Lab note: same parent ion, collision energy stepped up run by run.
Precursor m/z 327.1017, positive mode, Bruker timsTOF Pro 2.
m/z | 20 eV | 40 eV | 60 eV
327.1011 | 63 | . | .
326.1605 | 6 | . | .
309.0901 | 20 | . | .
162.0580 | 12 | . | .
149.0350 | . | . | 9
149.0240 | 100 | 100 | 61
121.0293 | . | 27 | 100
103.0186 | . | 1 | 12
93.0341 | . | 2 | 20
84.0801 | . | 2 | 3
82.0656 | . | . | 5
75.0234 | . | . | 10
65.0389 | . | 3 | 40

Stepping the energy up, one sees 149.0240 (C8H5O3+) lose its lead to 121.0293 (C7H5O2+).
- Ion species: [M+H]+
- For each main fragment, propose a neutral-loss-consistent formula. 309.0901 C14H17N2O4S+; 162.0580 C6H12NO2S+; 149.0240 C8H5O3+; 121.0293 C7H5O2+; 103.0186 C7H3O+; 93.0341 C6H5O+; 65.0389 C5H5+
- Give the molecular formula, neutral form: C14H18N2O5S
- Which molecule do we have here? 4-{[(1-methanesulfonylpyrrolidin-3-yl)methyl]carbamoyl}benzoic acid
- Please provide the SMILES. CS(=O)(=O)N1CCC(CNC(=O)c2ccc(C(=O)O)cc2)C1
